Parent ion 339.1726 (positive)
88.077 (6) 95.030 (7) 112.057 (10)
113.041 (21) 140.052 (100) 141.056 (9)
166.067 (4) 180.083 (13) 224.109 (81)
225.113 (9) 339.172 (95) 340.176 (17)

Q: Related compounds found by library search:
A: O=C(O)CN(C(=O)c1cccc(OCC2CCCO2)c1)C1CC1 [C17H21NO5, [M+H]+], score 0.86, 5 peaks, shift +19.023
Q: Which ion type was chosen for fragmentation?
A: [M+H]+
Q: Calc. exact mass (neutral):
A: 338.1642
Q: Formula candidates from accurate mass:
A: C14H24F2N2O5 (0.0 ppm), C17H23FN2O4 (+3.4 ppm), C14H28Cl2N4O (+3.9 ppm), C11H24FN6O3P (+6.4 ppm), C16H26F3O2P (+9.1 ppm); 45 CHNOPSFCl formulas within 10 ppm
Q: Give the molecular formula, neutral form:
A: C17H23FN2O4
Q: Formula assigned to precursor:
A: C17H24FN2O4+
Q: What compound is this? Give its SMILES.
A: O=C(CNc1cc(F)ccc1OCC1CCCO1)N1CCOCC1
Q: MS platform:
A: Bruker timsTOF Pro 2
Q: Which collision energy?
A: 20/40/60 eV combined
Q: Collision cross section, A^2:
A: 181.4
